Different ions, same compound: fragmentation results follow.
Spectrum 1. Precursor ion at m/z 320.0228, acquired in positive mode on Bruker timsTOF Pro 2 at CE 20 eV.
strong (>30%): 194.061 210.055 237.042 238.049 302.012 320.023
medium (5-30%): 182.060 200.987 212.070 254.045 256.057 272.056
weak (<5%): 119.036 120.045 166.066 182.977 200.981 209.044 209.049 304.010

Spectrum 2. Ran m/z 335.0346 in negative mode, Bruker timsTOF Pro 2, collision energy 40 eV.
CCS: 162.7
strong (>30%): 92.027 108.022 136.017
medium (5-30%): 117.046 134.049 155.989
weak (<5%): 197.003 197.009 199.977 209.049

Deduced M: 336.0421 from 320.0228 as [M+H-NH3]+, 336.0419 from 335.0346 as [M-H]-.
1. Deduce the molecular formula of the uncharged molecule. C14H12N2O6S
2. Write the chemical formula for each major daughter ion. from the [M+H-NH3]+ precursor, 302.012 C14H8NO5S+, 200.987 C7H5O5S+
3. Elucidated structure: NC(=O)c1ccccc1NS(=O)(=O)c1ccc(O)c(C(=O)O)c1
4. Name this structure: 5-[(2-carbamoylphenyl)sulfamoyl]-2-hydroxybenzoic acid
